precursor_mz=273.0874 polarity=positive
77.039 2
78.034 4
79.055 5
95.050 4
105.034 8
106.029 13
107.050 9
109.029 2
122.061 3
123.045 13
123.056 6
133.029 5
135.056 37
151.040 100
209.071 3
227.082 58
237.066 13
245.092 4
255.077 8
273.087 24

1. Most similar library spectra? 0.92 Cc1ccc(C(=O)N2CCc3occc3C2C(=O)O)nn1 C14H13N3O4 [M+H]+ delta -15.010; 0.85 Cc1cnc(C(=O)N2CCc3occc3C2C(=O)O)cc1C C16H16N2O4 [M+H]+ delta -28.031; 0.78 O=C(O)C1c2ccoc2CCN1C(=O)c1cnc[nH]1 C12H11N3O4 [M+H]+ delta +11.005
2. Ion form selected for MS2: [M+H]+
3. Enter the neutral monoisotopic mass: 272.0797
4. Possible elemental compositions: C6H14ClFN6O3 (+0.5 ppm), C14H12N2O4 (+1.5 ppm), C6H17ClN6O2S (-7.7 ppm), C14H15ClF2O (+8.0 ppm); 34 CHNOPSFCl formulas within 10 ppm
5. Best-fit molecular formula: C14H12N2O4
6. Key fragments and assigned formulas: 227.082 C13H11N2O2+, 151.040 C8H7O3+, 135.056 C7H7N2O+
7. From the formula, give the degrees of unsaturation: 10
8. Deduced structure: O=C(O)C1c2ccoc2CCN1C(=O)c1ccccn1
9. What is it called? 5-(pyridine-2-carbonyl)-4H,5H,6H,7H-furo[3,2-c]pyridine-4-carboxylic acid
10. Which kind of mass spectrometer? Bruker timsTOF Pro 2
11. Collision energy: 20 eV
12. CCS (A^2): 156.4
